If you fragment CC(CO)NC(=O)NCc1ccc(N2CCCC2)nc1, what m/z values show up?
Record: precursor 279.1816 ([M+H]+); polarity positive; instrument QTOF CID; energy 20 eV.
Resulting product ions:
161.1079:999 279.1821:362 149.1078:327 204.1138:237
CCS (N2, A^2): 172.5
